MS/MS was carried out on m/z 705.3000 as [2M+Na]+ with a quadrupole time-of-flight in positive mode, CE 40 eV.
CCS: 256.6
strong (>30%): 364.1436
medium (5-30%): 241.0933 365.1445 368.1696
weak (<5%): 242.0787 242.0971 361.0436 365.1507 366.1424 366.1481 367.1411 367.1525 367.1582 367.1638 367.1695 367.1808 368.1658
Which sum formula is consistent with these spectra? C19H20FN3O2.
